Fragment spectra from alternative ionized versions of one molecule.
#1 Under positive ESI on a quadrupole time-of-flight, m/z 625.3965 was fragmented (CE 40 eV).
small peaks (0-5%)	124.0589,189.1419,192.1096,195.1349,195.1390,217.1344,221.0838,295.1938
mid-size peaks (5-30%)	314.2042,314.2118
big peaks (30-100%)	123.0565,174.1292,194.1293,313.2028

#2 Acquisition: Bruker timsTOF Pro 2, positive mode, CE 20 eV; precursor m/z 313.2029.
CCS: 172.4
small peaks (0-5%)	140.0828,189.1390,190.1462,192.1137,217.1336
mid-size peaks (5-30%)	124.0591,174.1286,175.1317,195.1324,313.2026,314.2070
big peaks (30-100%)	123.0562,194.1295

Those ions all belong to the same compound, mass 312.1946 from 625.3965 as [2M+H]+; 312.1956 from 313.2029 as [M+H]+.
What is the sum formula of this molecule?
C18H24N4O
Peak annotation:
from the [M+H]+ precursor, 217.1336 C13H17N2O+; 194.1295 C10H16N3O+; 192.1137 C10H14N3O+; 174.1286 C12H16N+; 123.0562 C6H7N2O+
In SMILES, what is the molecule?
CCC1CN(C)c2ccccc2CN1C(=O)c1cn(C)nc1C
